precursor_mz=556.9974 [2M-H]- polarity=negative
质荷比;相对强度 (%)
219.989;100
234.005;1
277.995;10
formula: C12H9NO3S2
fragments: 277.995 C12H8NO3S2-; 219.989 C10H6NOS2-
rdbe: 9
groups: carboxylic acid; benzene ring; thiophene; thiazole
smiles: Cc1nc2c(cc(OCC(=O)O)c3ccsc32)s1
instrument: Bruker timsTOF Pro 2
collision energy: 40 eV
ccs: 211.2
